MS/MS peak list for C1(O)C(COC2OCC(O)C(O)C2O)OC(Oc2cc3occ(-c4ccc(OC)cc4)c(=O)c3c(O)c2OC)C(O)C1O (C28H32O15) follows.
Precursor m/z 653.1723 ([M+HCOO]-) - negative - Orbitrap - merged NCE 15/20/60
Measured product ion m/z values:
peaks <- data.frame(mass_to_charge = c(283.025, 298.048, 313.072),
  ab = c(9, 73, 100))
